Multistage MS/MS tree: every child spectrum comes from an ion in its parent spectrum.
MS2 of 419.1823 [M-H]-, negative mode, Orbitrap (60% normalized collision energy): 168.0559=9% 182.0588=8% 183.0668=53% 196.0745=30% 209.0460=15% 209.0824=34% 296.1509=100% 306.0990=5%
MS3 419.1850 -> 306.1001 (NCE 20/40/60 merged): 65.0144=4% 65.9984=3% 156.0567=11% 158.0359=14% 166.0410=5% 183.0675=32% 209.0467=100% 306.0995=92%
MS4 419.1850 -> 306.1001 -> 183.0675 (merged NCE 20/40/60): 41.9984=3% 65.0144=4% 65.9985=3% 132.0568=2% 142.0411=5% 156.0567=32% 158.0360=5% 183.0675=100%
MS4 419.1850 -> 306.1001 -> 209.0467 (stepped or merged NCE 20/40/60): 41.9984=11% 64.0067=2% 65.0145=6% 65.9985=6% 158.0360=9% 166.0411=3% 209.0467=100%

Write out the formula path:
C22H23N6O3- -(C6H11NO)-> C16H12N5O2- -(C6H5NO2)-> C10H7N4-
C22H23N6O3- -(C6H11NO)-> C16H12N5O2- -(C5H7NO)-> C11H5N4O-
{"formula": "C22H24N6O3", "smiles": "Nc1c(C(=O)NCc2ccco2)c2nc3ccccc3nc2n1CCN1CCOCC1"}
